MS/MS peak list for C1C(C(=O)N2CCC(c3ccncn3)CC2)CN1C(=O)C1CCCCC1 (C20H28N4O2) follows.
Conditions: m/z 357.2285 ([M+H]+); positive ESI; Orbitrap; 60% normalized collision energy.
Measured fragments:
strong (>30%): 55.054 [C4H7+] 83.085 [C6H11+] 133.076 [C8H9N2+] 147.091 [C9H11N2+] 164.118 [C9H14N3+] 176.118 [C10H14N3+]
medium (5-30%): 55.018 [C3H3O+] 218.129 [C12H16N3O+]
